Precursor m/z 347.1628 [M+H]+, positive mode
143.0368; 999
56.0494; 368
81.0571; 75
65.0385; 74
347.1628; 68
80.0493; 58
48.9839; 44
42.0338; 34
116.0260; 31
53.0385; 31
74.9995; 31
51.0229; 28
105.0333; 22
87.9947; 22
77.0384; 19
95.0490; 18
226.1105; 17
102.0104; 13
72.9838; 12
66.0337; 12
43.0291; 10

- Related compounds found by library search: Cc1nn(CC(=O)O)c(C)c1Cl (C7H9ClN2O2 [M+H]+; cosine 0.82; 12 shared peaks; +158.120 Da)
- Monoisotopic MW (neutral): 346.1560
- Write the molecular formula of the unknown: C18H23ClN4O
- Identify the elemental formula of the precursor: C18H24ClN4O+
- Peak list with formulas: 143.0368 C6H8ClN2+, 81.0571 C5H7N+, 80.0493 C5H6N+, 65.0385 C5H5+, 56.0494 C3H6N+
- Sum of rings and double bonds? 9
- Functional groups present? amide, tertiary amine, benzene ring, piperidine, pyrazole, aryl chloride
- Output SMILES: Cc1c(Cl)c(CN2CCC(NC(=O)c3ccccc3)CC2)nn1C
- Instrument: Orbitrap ID-X, MSn scans merged into one pseudo-MS2
- Energy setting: NCE 20/30/40/45/60 merged
